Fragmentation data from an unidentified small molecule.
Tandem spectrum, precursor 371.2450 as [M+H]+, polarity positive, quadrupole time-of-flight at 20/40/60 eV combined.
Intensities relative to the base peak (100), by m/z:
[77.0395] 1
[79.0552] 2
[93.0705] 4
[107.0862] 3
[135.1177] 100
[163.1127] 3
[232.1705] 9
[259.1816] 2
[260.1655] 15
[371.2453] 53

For [M+H]+ the neutral molecule weighs 371.2450 - 1.0073 = 370.2377.
formula_candidates=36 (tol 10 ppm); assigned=C21H30N4O2; error=+2.3 ppm; rdbe=9
Main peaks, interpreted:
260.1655 C16H22NO2+, loss of C5H9N3
232.1705 C15H22NO+, loss of C6H9N3O
163.1127 C11H15O+, loss of C10H16N4O
135.1177 C10H15+, loss of C11H16N4O2
107.0862 C8H11+, loss of C13H20N4O2
93.0705 C7H9+, loss of C14H22N4O2
Substructures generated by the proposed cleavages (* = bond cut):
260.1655 *C(=O)C1CCCN1C(=O)C12CC3CC(CC(C3)C1)C2
232.1705 *C1CCCN1C(=O)C12CC3CC(CC(C3)C1)C2
163.1127 *C(=O)C12CC3CC(CC(C3)C1)C2
135.1177 *C12CC3CC(CC(C3)C1)C2
Assigned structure O=C(NCCc1ncc[nH]1)C1CCCN1C(=O)C12CC3CC(CC(C3)C1)C2; molecular formula C21H30N4O2.
The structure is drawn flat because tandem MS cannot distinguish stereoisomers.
